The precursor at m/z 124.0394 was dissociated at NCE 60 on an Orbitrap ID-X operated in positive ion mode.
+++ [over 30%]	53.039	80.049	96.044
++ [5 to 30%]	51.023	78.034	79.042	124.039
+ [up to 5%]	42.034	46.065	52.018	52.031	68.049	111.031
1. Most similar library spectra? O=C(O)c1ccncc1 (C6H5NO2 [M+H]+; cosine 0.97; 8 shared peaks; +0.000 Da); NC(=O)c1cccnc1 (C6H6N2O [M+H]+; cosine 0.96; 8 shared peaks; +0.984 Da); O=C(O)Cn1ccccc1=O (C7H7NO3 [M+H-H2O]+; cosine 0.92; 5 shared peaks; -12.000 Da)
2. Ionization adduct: [M+H]+
3. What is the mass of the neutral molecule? 123.0320
4. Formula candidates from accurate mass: C6H5NO2 (+0.8 ppm)
5. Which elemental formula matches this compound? C6H5NO2
6. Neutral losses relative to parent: CO (carbon monoxide) to 96.044; CO2 (carbon dioxide) to 80.049; CH2O2 (formic acid (or H2O + CO)) to 78.034
7. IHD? 5
8. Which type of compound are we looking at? Pyridines and derivatives / Pyridinecarboxylic acids and derivatives
9. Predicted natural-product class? Alkaloids > Nicotinic acid alkaloids > Pyridine alkaloids
10. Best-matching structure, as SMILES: O=C(O)c1cccnc1
11. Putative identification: nicotinic acid
12. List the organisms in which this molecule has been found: Homo sapiens, Angelica sinensis, Pisum sativum, Euphorbia lancifolia and 10 more
